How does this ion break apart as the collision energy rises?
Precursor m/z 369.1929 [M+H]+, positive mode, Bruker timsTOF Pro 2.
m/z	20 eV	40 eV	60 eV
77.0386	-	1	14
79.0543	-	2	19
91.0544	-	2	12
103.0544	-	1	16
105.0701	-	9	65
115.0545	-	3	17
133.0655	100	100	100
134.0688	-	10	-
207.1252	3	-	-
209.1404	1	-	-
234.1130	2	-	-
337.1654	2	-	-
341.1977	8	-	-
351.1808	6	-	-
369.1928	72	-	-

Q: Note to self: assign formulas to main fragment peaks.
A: 133.0655 C9H9O+, 115.0545 C9H7+, 105.0701 C8H9+, 103.0544 C8H7+, 91.0544 C7H7+, 79.0543 C6H7+, 77.0386 C6H5+
Q: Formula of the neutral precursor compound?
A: C20H24N4O3
Q: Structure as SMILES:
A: COC1CC(c2nc(C3CC3)n[nH]2)N(C(=O)C2OCCc3ccccc32)C1
